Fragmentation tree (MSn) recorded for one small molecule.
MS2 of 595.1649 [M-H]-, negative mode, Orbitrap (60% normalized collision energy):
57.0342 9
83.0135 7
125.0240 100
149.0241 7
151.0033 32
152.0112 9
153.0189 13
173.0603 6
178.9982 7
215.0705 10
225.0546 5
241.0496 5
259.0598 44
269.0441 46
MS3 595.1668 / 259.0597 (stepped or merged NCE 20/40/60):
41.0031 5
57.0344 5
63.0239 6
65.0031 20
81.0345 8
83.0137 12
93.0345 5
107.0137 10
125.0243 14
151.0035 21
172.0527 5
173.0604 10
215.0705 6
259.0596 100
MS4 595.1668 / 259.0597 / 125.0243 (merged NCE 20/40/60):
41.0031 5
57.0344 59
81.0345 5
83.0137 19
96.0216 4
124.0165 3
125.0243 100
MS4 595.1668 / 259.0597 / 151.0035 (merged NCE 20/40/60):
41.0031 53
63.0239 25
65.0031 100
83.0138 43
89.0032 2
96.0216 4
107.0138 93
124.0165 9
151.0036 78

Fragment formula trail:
C27H31O15-, minus C13H20O10 gives C14H11O5-, minus C8H6O2 gives C6H5O3-
C27H31O15-, minus C13H20O10 gives C14H11O5-, minus C7H8O gives C7H3O4-
{"formula": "C27H32O15", "class": "Flavonoids / Flavonoid glycosides", "smiles": "CC1OC(OCC2OC(Oc3cc(O)cc4c3C(=O)C(O)(Cc3ccc(O)cc3)O4)C(O)C(O)C2O)C(O)C(O)C1O"}
